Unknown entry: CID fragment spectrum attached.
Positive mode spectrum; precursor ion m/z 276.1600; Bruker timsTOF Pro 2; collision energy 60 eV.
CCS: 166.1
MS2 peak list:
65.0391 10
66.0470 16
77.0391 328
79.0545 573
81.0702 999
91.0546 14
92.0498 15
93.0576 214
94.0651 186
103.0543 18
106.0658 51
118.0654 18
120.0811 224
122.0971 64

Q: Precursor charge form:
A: [M+H]+
Q: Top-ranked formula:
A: C16H21NO3
Q: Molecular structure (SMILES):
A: CCN(C(=O)C1CCC(C(=O)O)CC1)c1ccccc1
